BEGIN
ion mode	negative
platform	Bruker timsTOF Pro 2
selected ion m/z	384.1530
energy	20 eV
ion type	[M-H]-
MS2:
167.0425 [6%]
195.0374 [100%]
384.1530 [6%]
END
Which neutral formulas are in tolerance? C21H21F2N3O2 (+0.2 ppm), C11H25ClFN9OS (+7.1 ppm), C17H17F2N9 (+7.2 ppm); 86 CHNOPSFCl formulas within 10 ppm
What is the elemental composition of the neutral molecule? C21H21F2N3O2
Q: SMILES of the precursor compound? Cc1cc(C)c(CCNC(=O)Cn2c(=O)cnc3cc(F)c(F)cc32)c(C)c1
